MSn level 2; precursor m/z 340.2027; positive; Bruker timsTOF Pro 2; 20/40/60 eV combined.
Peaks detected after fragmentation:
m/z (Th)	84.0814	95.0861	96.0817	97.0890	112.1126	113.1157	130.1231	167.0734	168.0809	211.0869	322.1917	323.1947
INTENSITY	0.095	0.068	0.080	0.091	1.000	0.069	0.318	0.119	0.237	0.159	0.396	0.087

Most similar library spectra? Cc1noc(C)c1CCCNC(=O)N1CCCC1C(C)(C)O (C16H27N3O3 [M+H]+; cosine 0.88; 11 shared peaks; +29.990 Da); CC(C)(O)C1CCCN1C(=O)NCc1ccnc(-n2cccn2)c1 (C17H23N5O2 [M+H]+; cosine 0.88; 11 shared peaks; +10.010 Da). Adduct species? [M+H]+. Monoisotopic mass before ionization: 339.1947. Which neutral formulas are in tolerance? C13H25N9S (+0.2 ppm), C15H28F3N3S (-0.5 ppm), C14H31Cl2N5 (-0.7 ppm), C20H25N3O2 (+2.2 ppm), C10H29N9S2 (-9.8 ppm); 29 CHNOPSFCl formulas within 10 ppm. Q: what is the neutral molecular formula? C20H25N3O2. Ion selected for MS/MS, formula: C20H26N3O2+. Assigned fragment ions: 322.1917 C20H24N3O+, 211.0869 C13H11N2O+, 168.0809 C12H10N+, 167.0734 C12H9N+, 130.1231 C7H16NO+, 112.1126 C7H14N+, 97.0890 C6H11N+, 84.0814 C5H10N+. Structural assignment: CC(C)(O)C1CCCN1C(=O)NCc1cccc(-c2ccccn2)c1.
